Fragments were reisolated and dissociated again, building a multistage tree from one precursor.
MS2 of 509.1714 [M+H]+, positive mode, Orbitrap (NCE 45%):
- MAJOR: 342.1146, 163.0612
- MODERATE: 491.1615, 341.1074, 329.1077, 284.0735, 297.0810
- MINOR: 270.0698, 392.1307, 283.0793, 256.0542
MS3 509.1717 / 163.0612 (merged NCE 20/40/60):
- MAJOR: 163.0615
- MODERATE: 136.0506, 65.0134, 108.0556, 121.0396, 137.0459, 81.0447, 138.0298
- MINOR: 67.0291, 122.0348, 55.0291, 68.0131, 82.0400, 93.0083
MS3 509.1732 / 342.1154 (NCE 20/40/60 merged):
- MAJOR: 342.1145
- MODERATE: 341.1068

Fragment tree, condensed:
C23H25N8O4S+, minus C16H18N4O3S gives C7H7N4O+
FORMULA: C23H24N8O4S
CLASS: Organoheterocyclic compounds > Diazines > Pyrimidines and pyrimidine derivatives
SMILES: COc1ccc(-c2nc(N3CCOCC3)c3sc(CN(C)c4ncc(C(=O)NO)cn4)cc3n2)cn1
